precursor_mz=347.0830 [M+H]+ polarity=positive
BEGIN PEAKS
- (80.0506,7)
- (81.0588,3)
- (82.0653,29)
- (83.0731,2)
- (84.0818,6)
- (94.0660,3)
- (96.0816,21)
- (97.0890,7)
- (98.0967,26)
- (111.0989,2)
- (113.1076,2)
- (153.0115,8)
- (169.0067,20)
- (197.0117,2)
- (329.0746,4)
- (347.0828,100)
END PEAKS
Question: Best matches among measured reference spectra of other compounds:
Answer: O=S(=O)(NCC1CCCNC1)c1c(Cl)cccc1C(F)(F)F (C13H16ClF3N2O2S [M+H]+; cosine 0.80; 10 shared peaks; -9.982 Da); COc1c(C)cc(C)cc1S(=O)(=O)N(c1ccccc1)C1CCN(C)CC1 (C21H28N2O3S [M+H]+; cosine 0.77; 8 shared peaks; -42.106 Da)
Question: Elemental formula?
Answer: C14H19ClN2O4S
Question: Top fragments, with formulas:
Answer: 98.0967 C6H12N+, 96.0816 C6H10N+, 82.0653 C5H8N+
Question: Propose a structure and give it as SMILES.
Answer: Cc1c(Cl)cc(C(=O)O)cc1S(=O)(=O)NCC1CCN(C)C1
Question: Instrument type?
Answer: Bruker timsTOF Pro 2
Question: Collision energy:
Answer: 40 eV
Question: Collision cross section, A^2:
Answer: 177.6
